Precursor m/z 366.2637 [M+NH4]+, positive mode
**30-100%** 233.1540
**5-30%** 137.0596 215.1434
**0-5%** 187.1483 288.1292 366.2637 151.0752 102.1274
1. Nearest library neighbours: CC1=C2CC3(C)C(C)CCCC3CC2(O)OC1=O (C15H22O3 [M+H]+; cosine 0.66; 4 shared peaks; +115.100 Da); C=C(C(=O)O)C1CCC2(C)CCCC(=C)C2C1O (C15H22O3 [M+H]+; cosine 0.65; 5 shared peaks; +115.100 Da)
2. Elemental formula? C21H32O4
3. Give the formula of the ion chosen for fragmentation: C21H36NO4+
4. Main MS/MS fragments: 233.1540 C15H21O2+, 215.1434 C15H19O+, 137.0596 C8H9O2+
5. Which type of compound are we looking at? Sesquiterpenoids
6. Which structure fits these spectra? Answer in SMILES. C=C(C(=O)O)C1CC(OC(=O)CC(C)CC)C2(C)CCCC(=C)C2C1
7. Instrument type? Orbitrap ID-X
8. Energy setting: NCE 15
